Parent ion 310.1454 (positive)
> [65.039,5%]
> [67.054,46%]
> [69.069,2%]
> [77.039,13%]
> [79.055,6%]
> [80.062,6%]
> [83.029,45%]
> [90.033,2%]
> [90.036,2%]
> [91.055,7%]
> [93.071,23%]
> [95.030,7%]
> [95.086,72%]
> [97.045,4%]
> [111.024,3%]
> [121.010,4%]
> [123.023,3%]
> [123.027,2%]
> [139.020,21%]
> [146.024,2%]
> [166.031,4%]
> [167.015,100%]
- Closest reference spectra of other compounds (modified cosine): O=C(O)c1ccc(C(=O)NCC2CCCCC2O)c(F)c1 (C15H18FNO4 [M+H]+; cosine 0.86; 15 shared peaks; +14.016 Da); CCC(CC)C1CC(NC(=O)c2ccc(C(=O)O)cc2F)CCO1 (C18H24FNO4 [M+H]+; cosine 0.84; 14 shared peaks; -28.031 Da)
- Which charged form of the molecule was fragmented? [M+H]+
- Formulas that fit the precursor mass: C16H20FNO4 (+1.6 ppm), C10H21FN5O3P (+4.9 ppm), C11H20F5NO3 (+5.8 ppm); 30 CHNOPSFCl formulas within 10 ppm
- Give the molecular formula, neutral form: C16H20FNO4
- Structure, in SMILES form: COCC1(NC(=O)c2ccc(C(=O)O)cc2F)CCCCC1
- Instrument: Bruker timsTOF Pro 2
- Collision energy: 60 eV
- CCS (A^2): 169.7
